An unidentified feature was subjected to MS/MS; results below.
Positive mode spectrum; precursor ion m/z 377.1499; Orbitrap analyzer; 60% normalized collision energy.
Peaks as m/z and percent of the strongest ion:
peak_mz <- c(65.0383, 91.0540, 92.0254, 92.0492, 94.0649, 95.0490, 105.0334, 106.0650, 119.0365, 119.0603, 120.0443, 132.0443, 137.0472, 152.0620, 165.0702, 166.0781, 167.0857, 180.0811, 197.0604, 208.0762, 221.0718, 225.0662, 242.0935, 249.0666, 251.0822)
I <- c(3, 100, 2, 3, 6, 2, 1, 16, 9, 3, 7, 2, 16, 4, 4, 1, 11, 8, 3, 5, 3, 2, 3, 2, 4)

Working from [M+H]+: M = 377.1499 - 1.0073 = 376.1426 Da.
Formula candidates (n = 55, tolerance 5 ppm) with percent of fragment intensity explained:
C22H20N2O4 +0.8 ppm, 100%
C15H20N8O2S -1.0 ppm, 100%
C12H18F2N8O4 +1.9 ppm, 99%
C16H21N6O3P +3.6 ppm, 99%
Tied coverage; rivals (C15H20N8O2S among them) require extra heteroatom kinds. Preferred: C22H20N2O4, +0.8 ppm, RDBE 14.
What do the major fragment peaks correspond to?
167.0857 C13H11+, loss of C9H10N2O4
137.0472 C7H7NO2+, loss of C15H14NO2
119.0365 C7H5NO+, loss of C15H16NO3
106.0650 C7H8N+, loss of C15H13NO4
91.0540 C7H7+, loss of C15H14N2O4; benzyl/tropylium
Substructures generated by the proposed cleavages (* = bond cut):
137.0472 *Nc1ccccc1C(=O)O
119.0365 *Nc1ccccc1C(*)=O
91.0540 *Cc1ccccc1
Match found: C22H20N2O4 / COc1cccc(C=NNc2ccccc2C(=O)O)c1OCc1ccccc1
